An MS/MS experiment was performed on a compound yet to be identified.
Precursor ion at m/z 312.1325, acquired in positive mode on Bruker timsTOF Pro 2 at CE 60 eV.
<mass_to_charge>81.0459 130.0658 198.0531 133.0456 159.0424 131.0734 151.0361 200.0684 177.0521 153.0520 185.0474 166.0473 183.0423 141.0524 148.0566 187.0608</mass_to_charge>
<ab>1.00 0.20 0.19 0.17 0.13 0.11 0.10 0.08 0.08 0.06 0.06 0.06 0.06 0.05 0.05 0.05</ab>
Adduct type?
[M+H]+
Formula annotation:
C15H16F3N3O
Give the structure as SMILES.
FC(F)(F)c1ccc(C2CN(Cc3cc[nH]n3)CCO2)cc1
